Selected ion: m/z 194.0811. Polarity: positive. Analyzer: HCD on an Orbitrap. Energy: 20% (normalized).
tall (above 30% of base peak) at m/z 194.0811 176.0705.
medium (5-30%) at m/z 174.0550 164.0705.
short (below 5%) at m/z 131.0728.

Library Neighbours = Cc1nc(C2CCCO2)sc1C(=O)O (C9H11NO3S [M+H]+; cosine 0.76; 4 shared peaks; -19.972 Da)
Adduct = [M+H]+
Formula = C10H11NO3
Fragments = 176.0705 C10H10NO2+; 164.0705 C9H10NO2+
Smiles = O=C(O)c1ccnc(C2CCCO2)c1
Name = 2-(Oxolan-2-yl)pyridine-4-carboxylic acid
